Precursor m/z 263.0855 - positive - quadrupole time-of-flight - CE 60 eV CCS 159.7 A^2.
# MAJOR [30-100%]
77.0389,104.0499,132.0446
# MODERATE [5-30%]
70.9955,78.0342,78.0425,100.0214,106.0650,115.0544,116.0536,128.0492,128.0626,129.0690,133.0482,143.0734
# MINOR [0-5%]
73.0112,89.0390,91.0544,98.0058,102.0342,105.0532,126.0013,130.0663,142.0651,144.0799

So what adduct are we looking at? [M+H]+. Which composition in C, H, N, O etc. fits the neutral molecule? C13H14N2O2S. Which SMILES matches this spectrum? COCc1ccccc1NC(=O)c1scnc1C.
